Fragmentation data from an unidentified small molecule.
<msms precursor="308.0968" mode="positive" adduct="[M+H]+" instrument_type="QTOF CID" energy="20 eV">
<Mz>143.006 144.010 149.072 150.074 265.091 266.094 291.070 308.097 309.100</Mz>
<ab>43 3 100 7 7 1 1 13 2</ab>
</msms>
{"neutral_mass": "307.0888", "precursor_ion": "C15H16ClFN3O+", "fragments": "149.072 C8H9N2O+; 143.006 C7H5ClF+", "formula": "C15H15ClFN3O", "rdbe": "9", "groups": "amide, benzene ring, pyrazole, aryl fluoride, aryl chloride", "smiles": "Cn1nc(C(=O)NCc2ccc(F)c(Cl)c2)cc1C1CC1"}
